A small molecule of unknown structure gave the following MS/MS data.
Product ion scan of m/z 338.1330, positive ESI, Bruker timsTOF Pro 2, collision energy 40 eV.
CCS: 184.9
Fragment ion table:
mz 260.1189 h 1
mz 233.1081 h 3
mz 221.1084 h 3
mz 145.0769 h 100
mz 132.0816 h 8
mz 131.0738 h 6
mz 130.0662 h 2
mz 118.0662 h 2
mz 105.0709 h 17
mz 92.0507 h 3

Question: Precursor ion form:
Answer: [M+H]+
Question: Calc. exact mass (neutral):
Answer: 337.1249
Question: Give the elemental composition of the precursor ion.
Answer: C19H20N3OS+
Question: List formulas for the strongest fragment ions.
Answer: 145.0769 C9H9N2+; 132.0816 C9H10N+; 131.0738 C9H9N+; 105.0709 C8H9+
Question: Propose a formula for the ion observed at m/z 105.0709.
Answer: C8H9+
Question: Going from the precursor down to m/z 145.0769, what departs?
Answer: C10H11NOS
Question: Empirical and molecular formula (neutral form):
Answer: C19H19N3OS
Question: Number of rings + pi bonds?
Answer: 12
Question: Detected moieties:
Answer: amide, thioether, benzene ring, imidazole
Question: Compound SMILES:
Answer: CSCc1nc2ccccc2n1CC(=O)N1Cc2ccccc2C1
Question: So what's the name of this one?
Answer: 1-(2,3-dihydro-1H-isoindol-2-yl)-2-{2-[(methylsulfanyl)methyl]-1H-1,3-benzodiazol-1-yl}ethan-1-one
